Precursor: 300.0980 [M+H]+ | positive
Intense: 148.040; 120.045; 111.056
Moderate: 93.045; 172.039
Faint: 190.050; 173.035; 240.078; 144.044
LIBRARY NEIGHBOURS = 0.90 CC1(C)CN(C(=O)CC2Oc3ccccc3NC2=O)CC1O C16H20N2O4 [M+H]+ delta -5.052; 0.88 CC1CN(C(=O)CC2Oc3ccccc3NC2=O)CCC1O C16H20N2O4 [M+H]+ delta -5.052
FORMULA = C15H13N3O4
SMILES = O=C(CC1Oc2ccccc2NC1=O)Nc1cccnc1O
INSTRUMENT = Bruker timsTOF Pro 2
COLLISION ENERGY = 40 eV
CCS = 165.6
